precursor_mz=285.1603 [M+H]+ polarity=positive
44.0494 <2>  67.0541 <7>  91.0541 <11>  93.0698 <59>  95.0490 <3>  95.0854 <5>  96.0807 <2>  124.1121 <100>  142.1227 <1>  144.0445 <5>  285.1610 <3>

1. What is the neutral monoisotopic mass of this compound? 284.1525
2. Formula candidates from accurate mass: C8H22FN6O2P (+1.5 ppm), C17H20N2O2 (+1.9 ppm), C14H21FN2O3 (-2.1 ppm), C12H21ClN6 (+4.9 ppm); 14 CHNOPSFCl formulas within 5 ppm
3. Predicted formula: C17H20N2O2
4. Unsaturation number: 9
5. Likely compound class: Indolecarboxylic acids and derivatives
6. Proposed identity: tropisetron
7. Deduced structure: CN1C2CCC1CC(OC(=O)c1c[nH]c3ccccc13)C2
8. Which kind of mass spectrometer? Orbitrap ID-X
9. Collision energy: NCE 45
